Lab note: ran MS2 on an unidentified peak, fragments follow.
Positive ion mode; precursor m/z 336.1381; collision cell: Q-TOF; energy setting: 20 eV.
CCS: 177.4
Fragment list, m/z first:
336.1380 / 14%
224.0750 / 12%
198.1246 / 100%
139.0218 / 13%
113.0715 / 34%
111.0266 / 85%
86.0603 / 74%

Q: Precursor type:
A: [M+H]+
Q: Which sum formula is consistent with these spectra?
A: C16H21N3O3S
Q: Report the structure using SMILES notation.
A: CC(C)c1nnc(C2COCCN2C(=O)C(C)c2cccs2)o1
